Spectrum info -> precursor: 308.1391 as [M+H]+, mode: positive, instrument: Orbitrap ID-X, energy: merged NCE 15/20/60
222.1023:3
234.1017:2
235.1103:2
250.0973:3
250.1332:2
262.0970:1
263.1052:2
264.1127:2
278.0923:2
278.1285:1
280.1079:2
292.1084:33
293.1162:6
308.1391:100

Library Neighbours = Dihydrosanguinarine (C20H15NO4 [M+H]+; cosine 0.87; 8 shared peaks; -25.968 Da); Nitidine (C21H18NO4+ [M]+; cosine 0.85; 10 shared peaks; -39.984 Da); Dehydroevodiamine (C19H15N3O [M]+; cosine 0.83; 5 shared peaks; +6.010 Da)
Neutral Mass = 307.1321
Formula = C18H17N3O2
Fragments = 293.1162 C17H15N3O2+; 292.1084 C17H14N3O2+; 250.0973 C15H12N3O+
Smiles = c1(-c2ccc3c(c2)OCO3)c(C#N)c(N)nc2c1CCCC2C
Name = 2-amino-4-(1,3-benzodioxol-5-yl)-8-methyl-5,6,7,8-tetrahydro-3-quinolinecarbonitrile
